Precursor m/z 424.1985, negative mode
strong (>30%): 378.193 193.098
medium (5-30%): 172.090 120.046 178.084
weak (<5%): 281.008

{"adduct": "[M+HCOO]-", "neutral_mass": "379.2008", "candidate_formulas": "C21H25N5O2 (-1.4 ppm), C18H26FN5O3 (-4.4 ppm), C10H28ClF2N9O2 (-5.2 ppm); 42 CHNOPSFCl formulas within 10 ppm", "formula": "C21H25N5O2", "fragments": "378.193 C21H24N5O2-; 193.098 C10H13N2O2-; 172.090 C10H10N3-", "neutral_losses": "CH2O2 (formic acid from the adduct) to 378.193", "smiles": "COc1cccc(CNC(=O)CN2CCCC(c3nnc4ccccn34)C2)c1", "instrument": "Bruker timsTOF Pro 2", "collision_energy": "stepped 20/40/60 eV", "ccs": "199.3"}
